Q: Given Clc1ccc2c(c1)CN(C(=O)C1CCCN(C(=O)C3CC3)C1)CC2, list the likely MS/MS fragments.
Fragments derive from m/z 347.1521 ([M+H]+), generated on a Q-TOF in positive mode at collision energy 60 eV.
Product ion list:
84.081:999(C5H10N+)  110.060:26(C6H8NO+)  112.076:538(C6H10NO+)  132.081:24(C9H10N+)  133.089:32(C9H11N+)  139.032:55(C8H8Cl+)  151.031:20(C9H8Cl+)  152.107:21(C9H14NO+)  168.058:243(C9H11ClN+)  176.027:59(C10H7ClN+)  194.038:31(C10H9ClNO+)  250.100:24(C14H17ClNO+)
Ion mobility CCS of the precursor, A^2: 185.0
